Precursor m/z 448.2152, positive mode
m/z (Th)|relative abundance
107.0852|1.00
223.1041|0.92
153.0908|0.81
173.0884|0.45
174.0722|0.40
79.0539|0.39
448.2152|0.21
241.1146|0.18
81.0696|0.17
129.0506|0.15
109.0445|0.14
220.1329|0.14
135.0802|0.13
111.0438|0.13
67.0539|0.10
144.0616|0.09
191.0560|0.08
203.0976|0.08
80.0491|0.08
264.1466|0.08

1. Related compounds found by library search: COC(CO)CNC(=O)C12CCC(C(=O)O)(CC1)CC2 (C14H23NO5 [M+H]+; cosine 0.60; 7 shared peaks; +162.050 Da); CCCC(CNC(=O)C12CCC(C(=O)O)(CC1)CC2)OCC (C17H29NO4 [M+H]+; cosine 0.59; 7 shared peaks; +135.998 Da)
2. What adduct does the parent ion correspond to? [M+H]+
3. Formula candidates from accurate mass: C18H32F3NO8 (-0.2 ppm), C22H27F2N5O3 (-0.6 ppm), C13H30FN7O9 (-2.2 ppm), C16H33Cl2F2N7O (-2.8 ppm), C14H34FN7O4S2 (-4.1 ppm); 67 CHNOPSFCl formulas within 5 ppm
4. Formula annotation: C22H27F2N5O3
5. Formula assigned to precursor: C22H28F2N5O3+
6. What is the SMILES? CC(F)(F)c1ccc(Cn2cc(CCNC(=O)C34CCC(C(=O)O)(CC3)CC4)nn2)nc1
7. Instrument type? Orbitrap ID-X
8. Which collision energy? NCE 20/30/60 merged
